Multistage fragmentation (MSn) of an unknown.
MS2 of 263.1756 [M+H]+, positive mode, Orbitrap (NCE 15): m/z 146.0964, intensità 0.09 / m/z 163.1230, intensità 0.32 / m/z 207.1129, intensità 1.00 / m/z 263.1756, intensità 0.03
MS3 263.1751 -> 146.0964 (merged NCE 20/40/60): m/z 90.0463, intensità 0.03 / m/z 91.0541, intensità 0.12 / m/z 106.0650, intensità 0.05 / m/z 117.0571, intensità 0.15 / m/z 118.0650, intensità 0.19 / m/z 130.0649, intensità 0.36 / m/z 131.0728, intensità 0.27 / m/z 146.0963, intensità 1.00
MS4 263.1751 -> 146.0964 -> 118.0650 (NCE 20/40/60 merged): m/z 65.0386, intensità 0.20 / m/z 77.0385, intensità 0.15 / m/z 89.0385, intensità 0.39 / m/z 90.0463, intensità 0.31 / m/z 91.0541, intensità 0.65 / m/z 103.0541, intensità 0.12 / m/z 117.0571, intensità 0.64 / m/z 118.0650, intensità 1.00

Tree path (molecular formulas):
C15H23N2O2+ -(C5H11NO2)-> C10H12N+ -(C2H4)-> C8H8N+
Q: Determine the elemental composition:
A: C15H22N2O2
Q: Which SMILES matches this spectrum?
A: CC(C)(C)OC(=O)NCC1CNc2ccccc2C1
